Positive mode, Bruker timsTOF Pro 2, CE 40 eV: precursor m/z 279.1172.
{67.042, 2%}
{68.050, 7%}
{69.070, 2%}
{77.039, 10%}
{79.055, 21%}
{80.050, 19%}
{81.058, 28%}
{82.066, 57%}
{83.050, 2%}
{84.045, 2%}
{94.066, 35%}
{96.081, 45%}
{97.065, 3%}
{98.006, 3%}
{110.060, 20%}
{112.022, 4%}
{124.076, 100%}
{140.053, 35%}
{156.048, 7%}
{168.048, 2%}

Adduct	[M+H]+
Neutral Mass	278.1089
Candidate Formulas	C14H18N2O2S (+3.7 ppm), C11H22N2O2S2 (-8.4 ppm), C16H19ClO2 (+9.2 ppm), C15H19O3P (+9.9 ppm); 28 CHNOPSFCl formulas within 10 ppm
Formula	C14H18N2O2S
Fragments	124.076 C7H10NO+, 96.081 C6H10N+, 82.066 C5H8N+
Smiles	CC(C)c1cnc(Cn2c3c(sc2=O)CCCC3)o1
